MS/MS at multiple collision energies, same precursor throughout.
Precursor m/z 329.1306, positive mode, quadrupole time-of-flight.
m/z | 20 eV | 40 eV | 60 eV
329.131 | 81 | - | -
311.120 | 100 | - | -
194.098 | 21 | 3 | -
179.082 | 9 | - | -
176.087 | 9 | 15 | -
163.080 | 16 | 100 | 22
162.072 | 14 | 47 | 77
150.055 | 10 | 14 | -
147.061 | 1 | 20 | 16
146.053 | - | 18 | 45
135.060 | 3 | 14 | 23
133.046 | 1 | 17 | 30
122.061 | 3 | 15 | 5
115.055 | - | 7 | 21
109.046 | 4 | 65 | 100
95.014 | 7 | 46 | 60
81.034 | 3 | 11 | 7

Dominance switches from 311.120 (C18H16FN2O2+) to 109.046 (C7H6F+) across the collision energy range.
Which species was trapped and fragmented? [M+H]+. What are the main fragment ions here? 311.120 C18H16FN2O2+, 194.098 C11H13FNO+, 176.087 C11H11FN+, 163.080 C10H10FN+, 162.072 C10H9FN+, 150.055 C8H8NO2+, 147.061 C10H8F+, 146.053 C10H7F+. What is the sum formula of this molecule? C18H17FN2O3. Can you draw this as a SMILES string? OC1CC(c2ccc(F)cc2)N(Cc2cc(-c3ccco3)on2)C1.
